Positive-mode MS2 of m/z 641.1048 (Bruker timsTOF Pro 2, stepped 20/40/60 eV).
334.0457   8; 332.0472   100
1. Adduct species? [2M+Na]+
2. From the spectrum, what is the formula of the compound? C16H11N3O2S
3. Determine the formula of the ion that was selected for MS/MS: C32H22N6NaO4S2+
